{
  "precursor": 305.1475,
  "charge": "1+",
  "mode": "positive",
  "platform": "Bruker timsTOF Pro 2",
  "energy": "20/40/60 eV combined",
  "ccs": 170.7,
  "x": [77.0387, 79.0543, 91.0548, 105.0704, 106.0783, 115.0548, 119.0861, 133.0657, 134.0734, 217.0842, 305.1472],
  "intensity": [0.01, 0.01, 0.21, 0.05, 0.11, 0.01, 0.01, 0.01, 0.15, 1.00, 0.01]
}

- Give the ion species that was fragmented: [M+H]+
- Which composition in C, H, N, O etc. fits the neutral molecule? C14H19F3N2O2
- What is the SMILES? Cc1cc(CN(C)CC(N)=O)cc(C)c1OCC(F)(F)F
- Identified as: 2-({[3,5-dimethyl-4-(2,2,2-trifluoroethoxy)phenyl]methyl}(methyl)amino)acetamide
